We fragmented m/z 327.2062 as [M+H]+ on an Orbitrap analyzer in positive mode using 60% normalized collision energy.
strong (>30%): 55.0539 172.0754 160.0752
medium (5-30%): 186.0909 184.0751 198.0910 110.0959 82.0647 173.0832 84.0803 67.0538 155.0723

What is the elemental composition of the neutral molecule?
C20H26N2O2
Elemental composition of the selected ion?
C20H27N2O2+
What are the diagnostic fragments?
84.0803 = tetrahydropyridinium (piperidine type)
To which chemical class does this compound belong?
Alkaloids and derivatives / Cinchona alkaloids
Biosynthesis-based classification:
Alkaloids > Tryptophan alkaloids
Elucidated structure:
CCC1CN2CCC1CC2C(O)c1ccnc2ccc(OC)cc12
Compound:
hydroquinidine
Best-known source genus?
Cinchona
